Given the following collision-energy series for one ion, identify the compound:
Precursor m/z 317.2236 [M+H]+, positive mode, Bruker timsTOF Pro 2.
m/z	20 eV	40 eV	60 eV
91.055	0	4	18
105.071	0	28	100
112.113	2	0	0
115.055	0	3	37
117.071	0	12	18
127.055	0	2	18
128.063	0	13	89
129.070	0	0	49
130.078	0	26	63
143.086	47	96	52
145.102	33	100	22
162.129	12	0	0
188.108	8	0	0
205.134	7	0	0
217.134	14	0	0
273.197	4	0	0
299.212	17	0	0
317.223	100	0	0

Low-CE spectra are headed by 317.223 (C19H29N2O2+); high-CE spectra are headed by 105.071 (C8H9+).
Key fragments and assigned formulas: 299.212 C19H27N2O+; 217.134 C13H17N2O+; 162.129 C11H16N+; 145.102 C11H13+; 143.086 C11H11+; 130.078 C10H10+; 129.070 C10H9+; 128.063 C10H8+
Neutral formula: C19H28N2O2
Proper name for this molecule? N-[(2,5-dimethyloxolan-3-yl)methyl]-3-[(4-methylphenyl)methyl]azetidine-1-carboxamide
Deduced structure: Cc1ccc(CC2CN(C(=O)NCC3CC(C)OC3C)C2)cc1
